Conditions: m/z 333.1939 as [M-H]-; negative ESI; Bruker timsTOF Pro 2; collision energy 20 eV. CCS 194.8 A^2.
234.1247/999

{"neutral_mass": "334.2005", "candidate_formulas": "C10H26N10OS (0.0 ppm), C17H26N4O3 (+2.1 ppm), C16H30O7 (+6.1 ppm), C14H27F5N2O (-9.5 ppm), C22H26N2O (-10.0 ppm); 20 CHNOPSFCl formulas within 10 ppm", "formula": "C17H26N4O3", "fragments": "234.1247 C12H16N3O2-", "smiles": "Cc1ccc(C(=O)N(C)C)cc1NCC(=O)NC(=O)NC(C)(C)C"}
